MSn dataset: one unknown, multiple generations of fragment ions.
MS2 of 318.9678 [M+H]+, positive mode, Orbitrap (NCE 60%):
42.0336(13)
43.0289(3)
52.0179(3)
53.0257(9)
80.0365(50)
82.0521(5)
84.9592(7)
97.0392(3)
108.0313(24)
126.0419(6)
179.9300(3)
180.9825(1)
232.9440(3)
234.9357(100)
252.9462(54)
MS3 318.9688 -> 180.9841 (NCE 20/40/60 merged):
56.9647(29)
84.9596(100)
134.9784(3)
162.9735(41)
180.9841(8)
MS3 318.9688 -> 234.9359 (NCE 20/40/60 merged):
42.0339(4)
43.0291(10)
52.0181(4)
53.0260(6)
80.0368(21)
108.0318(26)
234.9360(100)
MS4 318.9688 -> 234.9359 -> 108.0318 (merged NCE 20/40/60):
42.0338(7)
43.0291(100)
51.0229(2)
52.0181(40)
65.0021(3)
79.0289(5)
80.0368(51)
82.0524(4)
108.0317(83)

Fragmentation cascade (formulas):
C8H8IN4O2+ -(C3H4N2O)-> C5H4IN2O+ -(I)-> C5H4N2O+
Which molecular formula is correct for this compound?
C8H7IN4O2
Propose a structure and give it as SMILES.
Cn1cc(I)c(C(=O)Nc2ccon2)n1
